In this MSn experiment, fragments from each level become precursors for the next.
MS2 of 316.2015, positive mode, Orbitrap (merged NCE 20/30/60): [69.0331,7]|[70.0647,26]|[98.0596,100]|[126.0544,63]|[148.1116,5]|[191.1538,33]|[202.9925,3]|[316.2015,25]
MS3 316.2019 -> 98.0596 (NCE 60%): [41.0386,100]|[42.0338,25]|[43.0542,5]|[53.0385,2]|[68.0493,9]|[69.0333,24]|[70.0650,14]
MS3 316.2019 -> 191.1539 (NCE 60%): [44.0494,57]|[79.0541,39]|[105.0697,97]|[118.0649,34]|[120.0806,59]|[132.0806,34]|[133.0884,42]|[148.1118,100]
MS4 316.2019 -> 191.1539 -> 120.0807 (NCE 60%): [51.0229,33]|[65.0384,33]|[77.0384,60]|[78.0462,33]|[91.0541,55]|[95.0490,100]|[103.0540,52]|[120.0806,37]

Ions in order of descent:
C18H26N3O2+ -(C13H18N2O)-> C5H8NO+
C18H26N3O2+ -(C6H7NO2)-> C12H19N2+ -(C4H9N)-> C8H10N+
adduct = [M+H]+
formula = C18H25N3O2
smiles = c1(C)cccc(C)c1N1CCN(C(=O)CN2CCCC2=O)CC1
